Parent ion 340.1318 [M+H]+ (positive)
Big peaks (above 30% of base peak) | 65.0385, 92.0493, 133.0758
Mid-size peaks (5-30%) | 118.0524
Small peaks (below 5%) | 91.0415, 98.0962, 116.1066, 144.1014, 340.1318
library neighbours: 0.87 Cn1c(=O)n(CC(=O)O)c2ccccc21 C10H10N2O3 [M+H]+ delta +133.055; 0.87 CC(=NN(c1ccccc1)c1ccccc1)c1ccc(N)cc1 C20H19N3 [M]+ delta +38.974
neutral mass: 339.1253
formula: C15H21N3O4S
fragments: 133.0758 C8H9N2+, 118.0524 C7H6N2+, 92.0493 C6H6N+, 65.0385 C5H5+
smiles: CC1CN(C(=O)CN2c3ccccc3N(C)S2(=O)=O)CC(C)O1
instrument: Orbitrap ID-X, MSn scans merged into one pseudo-MS2
collision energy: NCE 20/30/40/60 merged
